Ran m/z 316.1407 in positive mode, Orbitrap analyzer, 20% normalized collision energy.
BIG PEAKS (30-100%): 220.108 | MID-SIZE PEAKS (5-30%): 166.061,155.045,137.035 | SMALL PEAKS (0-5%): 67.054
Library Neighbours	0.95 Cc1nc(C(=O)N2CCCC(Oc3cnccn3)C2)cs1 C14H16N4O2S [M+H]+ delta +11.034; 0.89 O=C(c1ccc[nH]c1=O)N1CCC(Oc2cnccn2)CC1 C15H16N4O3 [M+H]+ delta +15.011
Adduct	[M+H]+
Formula	C15H17N5O3
Rdbe	10
Smiles	Cn1nc(C(=O)N2CCCC(Oc3cccnn3)C2)ccc1=O
